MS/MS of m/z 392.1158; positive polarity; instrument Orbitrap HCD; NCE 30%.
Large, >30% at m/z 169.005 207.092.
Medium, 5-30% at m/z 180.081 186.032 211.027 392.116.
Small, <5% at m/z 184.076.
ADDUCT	[M+H]+
FORMULA	C22H18ClN3O2
SMILES	COc1ccc(Cl)cc1C(=O)NN=Cc1ccc2c(c1)c1ccccc1n2C
